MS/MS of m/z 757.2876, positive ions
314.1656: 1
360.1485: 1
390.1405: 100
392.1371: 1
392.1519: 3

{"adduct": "[2M+Na]+", "neutral_mass": "367.1508", "formula": "C18H20F3N3O2", "precursor_ion": "C36H40F6N6NaO4+", "instrument": "Bruker timsTOF Pro 2", "collision_energy": "20/40/60 eV combined", "ccs": "266.7"}
